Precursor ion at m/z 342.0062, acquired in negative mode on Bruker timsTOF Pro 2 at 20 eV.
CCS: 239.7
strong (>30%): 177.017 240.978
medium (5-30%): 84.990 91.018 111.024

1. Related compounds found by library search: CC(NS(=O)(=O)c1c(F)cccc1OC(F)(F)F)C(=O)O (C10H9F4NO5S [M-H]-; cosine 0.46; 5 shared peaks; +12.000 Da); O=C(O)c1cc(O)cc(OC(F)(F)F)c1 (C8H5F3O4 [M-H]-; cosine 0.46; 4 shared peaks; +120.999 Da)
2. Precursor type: [M-H]-
3. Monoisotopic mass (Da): 343.0138
4. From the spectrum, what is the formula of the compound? C11H9F4NO5S
5. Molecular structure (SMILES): O=C(O)C1CCN1S(=O)(=O)c1c(F)cccc1OC(F)(F)F
